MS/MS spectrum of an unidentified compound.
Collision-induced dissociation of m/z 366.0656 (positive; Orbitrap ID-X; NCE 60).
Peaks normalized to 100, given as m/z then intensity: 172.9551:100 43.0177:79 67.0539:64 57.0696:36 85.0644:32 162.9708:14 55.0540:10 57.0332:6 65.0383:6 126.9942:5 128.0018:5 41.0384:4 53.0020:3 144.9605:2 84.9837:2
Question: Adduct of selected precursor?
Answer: [M+H]+
Question: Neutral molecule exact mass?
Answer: 365.0585
Question: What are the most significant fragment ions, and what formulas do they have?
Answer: 172.9551 C7H3Cl2O+; 85.0644 C5H9O+; 67.0539 C5H7+; 57.0696 C4H9+; 43.0177 C2H3O+
Question: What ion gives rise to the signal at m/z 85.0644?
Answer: C5H9O+
Question: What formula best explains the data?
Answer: C18H17Cl2NO3
Question: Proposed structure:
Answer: O=C(Nc1ccccc1OCC1CCCO1)c1cc(Cl)cc(Cl)c1
Question: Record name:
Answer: 3,5-dichloro-N-[2-(tetrahydro-2-furanylmethoxy)phenyl]benzamide
